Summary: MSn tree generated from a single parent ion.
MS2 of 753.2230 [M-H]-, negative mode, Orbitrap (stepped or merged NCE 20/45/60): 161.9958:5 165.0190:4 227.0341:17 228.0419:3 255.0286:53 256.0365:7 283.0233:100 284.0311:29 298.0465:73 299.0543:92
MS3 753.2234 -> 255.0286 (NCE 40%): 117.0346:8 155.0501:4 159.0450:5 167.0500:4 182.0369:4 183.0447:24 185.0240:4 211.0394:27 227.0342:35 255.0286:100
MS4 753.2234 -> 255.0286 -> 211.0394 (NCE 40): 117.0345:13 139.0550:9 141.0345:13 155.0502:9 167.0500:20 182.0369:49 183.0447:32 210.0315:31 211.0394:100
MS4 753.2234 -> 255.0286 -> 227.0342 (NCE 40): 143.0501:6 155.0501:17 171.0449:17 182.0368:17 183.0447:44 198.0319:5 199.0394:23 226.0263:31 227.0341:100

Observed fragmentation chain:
C34H41O19- -(C20H34O14)-> C14H7O5- -(CO2)-> C13H7O3-
C34H41O19- -(C20H34O14)-> C14H7O5- -(CO)-> C13H7O4-
1. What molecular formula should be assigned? C34H42O19
2. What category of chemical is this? Flavonoids / Flavonoid glycosides
3. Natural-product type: Shikimates and Phenylpropanoids > Flavonoids > Flavonols
4. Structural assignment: COc1cc(O)c2c(=O)c(OC3OC(COC4OC(C)C(O)C(OC5OC(C)C(O)C(O)C5O)C4O)C(O)C(O)C3O)c(-c3ccc(O)cc3)oc2c1
5. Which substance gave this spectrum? Catharticin
